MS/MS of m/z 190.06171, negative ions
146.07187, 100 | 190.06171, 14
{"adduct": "[M-H]-", "candidate_formulas": "C9H9N3O2 (-2.6 ppm)", "formula": "C9H9N3O2", "precursor_ion": "C9H8N3O2-", "neutral_losses": "CO2 (carbon dioxide) to 146.07187", "smiles": "Cc1cc(C(=O)O)c2cnn(C)c2n1", "instrument": "Orbitrap ID-X", "collision_energy": "15% (normalized)"}
